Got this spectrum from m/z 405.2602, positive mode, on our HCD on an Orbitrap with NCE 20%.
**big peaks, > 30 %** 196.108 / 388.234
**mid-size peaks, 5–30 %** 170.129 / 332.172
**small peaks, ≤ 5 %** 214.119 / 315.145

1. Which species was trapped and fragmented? [M+NH4]+
2. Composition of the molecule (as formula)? C20H29N5O3
3. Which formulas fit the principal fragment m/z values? 388.234 C20H30N5O3+; 332.172 C16H22N5O3+; 196.108 C9H14N3O2+; 170.129 C8H16N3O+
4. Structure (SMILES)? C(=O)(NC(C)(C)C)c1cccc(NC(=O)N2CCC(N3CCNC3=O)CC2)c1
